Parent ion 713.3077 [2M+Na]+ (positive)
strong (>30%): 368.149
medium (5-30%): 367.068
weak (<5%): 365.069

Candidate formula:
C20H19N5O
Instrument:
Bruker timsTOF Pro 2
Which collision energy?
20/40/60 eV combined
Collision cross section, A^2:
258.6
